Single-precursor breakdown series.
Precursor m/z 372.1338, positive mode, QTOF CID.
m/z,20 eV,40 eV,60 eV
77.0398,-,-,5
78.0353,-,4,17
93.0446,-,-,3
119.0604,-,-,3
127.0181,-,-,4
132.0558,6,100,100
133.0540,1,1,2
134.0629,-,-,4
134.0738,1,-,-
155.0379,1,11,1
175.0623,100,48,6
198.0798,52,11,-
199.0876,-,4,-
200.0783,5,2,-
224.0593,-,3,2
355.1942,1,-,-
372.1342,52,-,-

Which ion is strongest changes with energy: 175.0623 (C8H7N4O+) at the low end, 132.0558 (C7H6N3+) at the high end.
adduct	[M+H]+
fragments	198.0798 C9H13ClN3+; 175.0623 C8H7N4O+; 155.0379 C7H8ClN2+; 132.0558 C7H6N3+; 78.0353 C5H4N+
formula	C17H18ClN7O
smiles	O=C(NCc1nnc2ccccn12)N1CCN(c2ccncc2Cl)CC1
